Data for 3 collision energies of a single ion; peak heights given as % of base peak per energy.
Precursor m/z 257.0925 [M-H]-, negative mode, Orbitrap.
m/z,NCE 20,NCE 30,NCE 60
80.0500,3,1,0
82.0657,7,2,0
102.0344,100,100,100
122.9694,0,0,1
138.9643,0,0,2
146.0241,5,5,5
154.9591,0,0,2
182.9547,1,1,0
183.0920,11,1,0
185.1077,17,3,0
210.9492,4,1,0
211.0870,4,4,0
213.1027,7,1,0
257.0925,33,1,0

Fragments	185.1077 C12H13N2-; 183.0920 C12H11N2-; 102.0344 C7H4N-
Formula	C14H14N2O3
Smiles	c1cc(C#N)ccc1C(=O)N1CCCCC1C(=O)O
